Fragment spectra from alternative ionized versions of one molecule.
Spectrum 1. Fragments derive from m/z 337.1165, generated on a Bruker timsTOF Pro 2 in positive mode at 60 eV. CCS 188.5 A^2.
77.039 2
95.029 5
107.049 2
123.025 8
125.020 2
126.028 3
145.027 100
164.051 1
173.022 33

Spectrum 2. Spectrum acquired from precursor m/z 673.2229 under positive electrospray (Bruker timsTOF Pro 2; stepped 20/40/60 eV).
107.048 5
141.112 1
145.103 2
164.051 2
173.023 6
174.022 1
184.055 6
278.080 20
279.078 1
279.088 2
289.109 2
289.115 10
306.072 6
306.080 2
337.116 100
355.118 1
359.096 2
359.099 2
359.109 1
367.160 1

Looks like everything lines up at 336.1092 from 337.1165 as [M+H]+, 336.1078 from 673.2229 as [2M+H]+ neutral.
Neutral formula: C17H15F3N2O2
Determine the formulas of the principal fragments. from the [M+H]+ precursor, 173.022 C8H4F3O+, 145.027 C7H4F3+, 126.028 C7H4F2+
Which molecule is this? N-{4-[(methylcarbamoyl)methyl]phenyl}-4-(trifluoromethyl)benzamide
Tentative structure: CNC(=O)Cc1ccc(NC(=O)c2ccc(C(F)(F)F)cc2)cc1
